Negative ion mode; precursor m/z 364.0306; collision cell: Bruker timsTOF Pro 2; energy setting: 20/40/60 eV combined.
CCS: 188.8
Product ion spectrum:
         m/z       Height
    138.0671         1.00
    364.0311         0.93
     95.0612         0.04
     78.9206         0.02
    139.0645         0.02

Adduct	[M-H]-
Neutral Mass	365.0375
Formula	C15H16BrN3O3
Smiles	Cc1cc(C(=O)NC(CC(=O)O)c2cccc(Br)c2)nn1C
Name	(3R)-3-(3-bromophenyl)-3-[(1,5-dimethyl-1H-pyrazol-3-yl)formamido]propanoic acid
